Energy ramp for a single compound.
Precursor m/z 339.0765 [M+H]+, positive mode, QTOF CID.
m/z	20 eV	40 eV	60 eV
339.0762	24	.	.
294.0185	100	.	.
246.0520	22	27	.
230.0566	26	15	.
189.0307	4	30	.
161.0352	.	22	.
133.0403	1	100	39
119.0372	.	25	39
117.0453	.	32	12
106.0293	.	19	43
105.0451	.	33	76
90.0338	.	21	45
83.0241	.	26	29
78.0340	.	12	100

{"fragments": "294.0185 C11H8N3O5S+; 230.0566 C11H8N3O3+; 106.0293 C6H4NO+; 90.0338 C6H4N+; 83.0241 C3H3N2O+", "formula": "C13H14N4O5S", "smiles": "Cc1noc(Cn2c(=O)oc3cc(S(=O)(=O)N(C)C)ccc32)n1"}
